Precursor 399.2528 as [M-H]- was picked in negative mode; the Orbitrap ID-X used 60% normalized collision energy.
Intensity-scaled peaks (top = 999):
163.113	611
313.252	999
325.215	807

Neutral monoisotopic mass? 400.2614. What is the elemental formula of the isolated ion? C25H35O4-. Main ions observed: 325.215 C22H29O2-; 313.252 C22H33O-; 163.113 C11H15O-. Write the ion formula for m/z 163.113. C11H15O-. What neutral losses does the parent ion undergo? C3H6O2 (C3H6O2 (methyl acetate or propionic acid)) to 325.215. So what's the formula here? C25H36O4. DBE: 8. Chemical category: Lipids and lipid-like molecules > Steroids and steroid derivatives > Steroid acids. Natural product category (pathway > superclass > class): Terpenoids > Triterpenoids. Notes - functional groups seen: carboxylic acid, ketone, steroid-type tetracycle. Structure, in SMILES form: CC(C(=O)O)C1CCC2(C)C3C(=O)C=C4C(CCC(=O)C4(C)C)C3(C)CCC12C. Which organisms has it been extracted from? Momordica charantia.
